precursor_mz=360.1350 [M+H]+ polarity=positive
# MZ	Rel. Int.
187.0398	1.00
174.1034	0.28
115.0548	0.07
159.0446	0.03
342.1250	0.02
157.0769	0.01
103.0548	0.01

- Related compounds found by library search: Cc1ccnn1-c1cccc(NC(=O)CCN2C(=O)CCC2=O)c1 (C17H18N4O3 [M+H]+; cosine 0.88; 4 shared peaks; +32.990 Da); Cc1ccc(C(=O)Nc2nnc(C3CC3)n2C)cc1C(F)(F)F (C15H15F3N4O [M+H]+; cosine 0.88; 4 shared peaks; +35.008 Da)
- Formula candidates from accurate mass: C14H17N9OS (+0.1 ppm), C21H17N3O3 (+2.0 ppm), C18H21N3O3S (-7.3 ppm), C11H18ClF4N7 (+8.0 ppm); 85 CHNOPSFCl formulas within 10 ppm
- Best-fit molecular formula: C21H17N3O3
- Deduce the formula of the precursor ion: C21H18N3O3+
- Can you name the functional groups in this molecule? amide; benzene ring; imidazole
- SMILES: Cc1ccc(-c2ncc[nH]2)cc1NC(=O)c1c(C)c2ccccc2oc1=O
- Instrument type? Bruker timsTOF Pro 2
- Collision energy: 40 eV
- CCS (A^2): 191.0
